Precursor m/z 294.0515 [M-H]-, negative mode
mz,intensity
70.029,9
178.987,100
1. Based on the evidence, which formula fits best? C12H13ClF3NO2
2. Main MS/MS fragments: 178.987 C7H3ClF3-, 70.029 C3H4NO-
3. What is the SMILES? CC(CCO)NC(=O)c1cc(Cl)cc(C(F)(F)F)c1
4. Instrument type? Bruker timsTOF Pro 2
5. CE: 40 eV
6. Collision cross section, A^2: 171.2
